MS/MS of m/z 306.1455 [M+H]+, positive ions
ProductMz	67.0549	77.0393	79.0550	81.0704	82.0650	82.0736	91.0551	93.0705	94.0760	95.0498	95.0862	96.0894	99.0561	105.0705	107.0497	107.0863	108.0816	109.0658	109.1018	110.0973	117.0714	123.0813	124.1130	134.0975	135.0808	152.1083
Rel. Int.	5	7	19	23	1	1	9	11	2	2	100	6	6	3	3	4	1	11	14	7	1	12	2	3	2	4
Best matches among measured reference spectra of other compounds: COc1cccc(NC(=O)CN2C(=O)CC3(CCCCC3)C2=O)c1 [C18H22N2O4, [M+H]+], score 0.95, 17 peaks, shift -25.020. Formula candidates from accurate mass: C15H19N3O4 (+2.2 ppm), C18H18F3N (-3.0 ppm), C9H21F2N3O6 (-5.3 ppm), C15H19F4NO (-6.7 ppm); 26 CHNOPSFCl formulas within 10 ppm. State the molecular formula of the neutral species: C15H19N3O4. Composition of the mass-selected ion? C15H20N3O4+. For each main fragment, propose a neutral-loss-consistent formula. 95.0862 C7H11+, 81.0704 C6H9+, 79.0550 C6H7+. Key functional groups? amide, imide. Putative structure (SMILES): Cc1cc(NC(=O)CN2C(=O)CC3(CCCCC3)C2=O)no1. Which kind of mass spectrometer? Bruker timsTOF Pro 2. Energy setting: 60 eV. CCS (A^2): 173.6.
